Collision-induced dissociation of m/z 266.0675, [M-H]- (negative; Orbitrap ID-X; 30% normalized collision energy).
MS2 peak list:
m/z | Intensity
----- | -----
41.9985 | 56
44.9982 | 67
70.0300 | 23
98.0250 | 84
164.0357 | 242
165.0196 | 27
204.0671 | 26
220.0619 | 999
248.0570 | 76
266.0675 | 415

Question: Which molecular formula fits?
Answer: C12H13NO6
Question: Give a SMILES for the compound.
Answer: CC(O)(CNC(=O)c1ccc2c(c1)OCO2)C(=O)O
